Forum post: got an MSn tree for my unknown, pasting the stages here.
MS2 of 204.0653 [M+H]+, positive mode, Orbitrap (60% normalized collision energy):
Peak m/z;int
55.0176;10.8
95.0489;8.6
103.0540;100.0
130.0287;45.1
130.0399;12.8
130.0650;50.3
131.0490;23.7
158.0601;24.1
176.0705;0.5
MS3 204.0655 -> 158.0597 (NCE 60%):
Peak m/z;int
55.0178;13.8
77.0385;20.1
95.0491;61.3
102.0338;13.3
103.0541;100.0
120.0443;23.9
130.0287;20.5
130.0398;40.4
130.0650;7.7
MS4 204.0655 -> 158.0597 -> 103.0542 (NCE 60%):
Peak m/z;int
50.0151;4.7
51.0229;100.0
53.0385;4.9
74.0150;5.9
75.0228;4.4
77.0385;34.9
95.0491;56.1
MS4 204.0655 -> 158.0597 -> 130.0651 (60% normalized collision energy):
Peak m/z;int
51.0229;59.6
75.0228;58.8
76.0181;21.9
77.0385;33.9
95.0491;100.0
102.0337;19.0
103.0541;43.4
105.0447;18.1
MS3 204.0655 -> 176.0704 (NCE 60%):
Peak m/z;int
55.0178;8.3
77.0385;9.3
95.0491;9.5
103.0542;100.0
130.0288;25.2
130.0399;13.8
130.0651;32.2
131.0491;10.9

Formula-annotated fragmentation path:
C11H10NO3+ -(CH2O2)-> C10H8NO+ -(C2HNO)-> C8H7+
C11H10NO3+ -(CH2O2)-> C10H8NO+ -(CO)-> C9H8N+
C11H10NO3+ -(CO)-> C10H10NO2+
Formula: C11H9NO3
Name: 4-Methyl-1-oxo-1,2-dihydroisoquinoline-3-carboxylic acid
Smiles: Cc1c(C(=O)O)[nH]c(=O)c2ccccc12
